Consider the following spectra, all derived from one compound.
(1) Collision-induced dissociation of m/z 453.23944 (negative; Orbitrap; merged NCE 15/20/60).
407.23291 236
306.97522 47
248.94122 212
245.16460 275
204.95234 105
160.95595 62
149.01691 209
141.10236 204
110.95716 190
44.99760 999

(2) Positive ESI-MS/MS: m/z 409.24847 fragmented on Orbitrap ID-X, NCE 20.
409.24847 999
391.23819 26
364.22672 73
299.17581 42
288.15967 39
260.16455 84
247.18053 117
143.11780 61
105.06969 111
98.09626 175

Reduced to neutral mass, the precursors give 408.2412 from 453.23944 as [M+HCOO]-; 408.2412 from 409.24847 as [M+H]+.
{"formula": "C25H32N2O3", "fragments": "from the [M+H]+ precursor, 260.16455 C16H22NO2+, 247.18053 C15H23N2O+, 143.11780 C7H15N2O+, 105.06969 C8H9+, 98.09626 C6H12N+", "smiles": "COc1ccc(CCC(=O)N2CCCC(C)(C(=O)NCc3ccccc3C)C2)cc1", "name": "1-[3-(4-METHOXYPHENYL)PROPANOYL]-3-METHYL-N-[(2-METHYLPHENYL)METHYL]PIPERIDINE-3-CARBOXAMIDE"}
